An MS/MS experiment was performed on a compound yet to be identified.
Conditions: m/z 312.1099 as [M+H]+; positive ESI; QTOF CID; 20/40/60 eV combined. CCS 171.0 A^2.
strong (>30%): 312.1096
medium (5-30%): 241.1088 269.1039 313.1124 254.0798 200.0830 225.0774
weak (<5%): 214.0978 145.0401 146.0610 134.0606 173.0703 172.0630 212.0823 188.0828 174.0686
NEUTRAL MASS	311.1018
PRECURSOR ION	C15H14N5O3+
FORMULA	C15H13N5O3
RDBE	12
CLASS	Organoheterocyclic compounds > Azoles
GROUPS	phenol, benzene ring, imidazole, pyrimidine
SMILES	c1c(O)cccc1-n1c(C)cn2c3c(=O)[nH]c(=O)n(C)c3nc12
